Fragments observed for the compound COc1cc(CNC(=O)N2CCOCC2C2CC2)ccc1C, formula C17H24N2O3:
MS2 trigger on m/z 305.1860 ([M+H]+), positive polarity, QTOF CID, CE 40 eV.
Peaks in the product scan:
135.0808	100
105.0704	17
120.0574	14
103.0546	8
128.1077	6
91.0546	6
79.0547	5
77.0391	5
86.0605	3
124.0761	3
92.0621	2
98.0969	2
Collision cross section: 175.9
